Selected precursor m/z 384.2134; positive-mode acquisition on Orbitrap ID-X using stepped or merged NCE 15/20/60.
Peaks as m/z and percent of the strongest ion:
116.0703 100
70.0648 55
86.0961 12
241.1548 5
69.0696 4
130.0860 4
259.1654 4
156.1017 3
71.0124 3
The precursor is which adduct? [M+H]+
Q: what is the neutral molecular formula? C18H29N3O6
What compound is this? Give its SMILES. C(=O)(NC(C(=O)N1CCCC1C(=O)O)C(C)CC)C1OC1C(=O)NCCC
